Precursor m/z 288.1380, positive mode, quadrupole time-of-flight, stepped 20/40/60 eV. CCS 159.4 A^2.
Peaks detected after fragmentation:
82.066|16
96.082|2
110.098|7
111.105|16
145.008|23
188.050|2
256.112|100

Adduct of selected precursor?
[M+H]+
Formula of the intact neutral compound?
C12H21N3O3S
Does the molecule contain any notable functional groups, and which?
methoxy, sulfonamide, pyrazole
What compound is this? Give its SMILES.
COCC1CCCN(S(=O)(=O)c2cnn(C)c2)CC1
